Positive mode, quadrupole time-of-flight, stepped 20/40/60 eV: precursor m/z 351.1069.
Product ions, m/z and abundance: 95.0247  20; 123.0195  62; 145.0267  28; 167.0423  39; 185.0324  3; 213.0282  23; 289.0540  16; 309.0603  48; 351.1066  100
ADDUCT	[M+H]+
NEUTRAL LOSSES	C3H6 (propene) to 309.0603
FORMULA	C16H13F3N4O2
GROUPS	benzene ring; trifluoromethyl
NAME	2-propyl-6-{3-[3-(trifluoromethyl)phenyl]-1,2,4-oxadiazol-5-yl}-2,3-dihydropyridazin-3-one
SMILES	c1ccc(C(F)(F)F)cc1-c1noc(-c2ccc(=O)n(CCC)n2)n1
